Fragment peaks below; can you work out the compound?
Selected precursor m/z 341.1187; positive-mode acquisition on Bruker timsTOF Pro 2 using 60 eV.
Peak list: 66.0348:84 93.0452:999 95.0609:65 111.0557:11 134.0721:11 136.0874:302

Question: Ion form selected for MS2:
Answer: [M+H]+
Question: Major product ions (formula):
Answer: 136.0874 C7H10N3+, 95.0609 C5H7N2+, 93.0452 C5H5N2+
Question: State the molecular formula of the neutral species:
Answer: C16H16N6OS
Question: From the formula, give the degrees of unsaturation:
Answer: 12
Question: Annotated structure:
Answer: CN(Cc1cnccn1)Cc1nnc(C(=O)Nc2ccccc2)s1
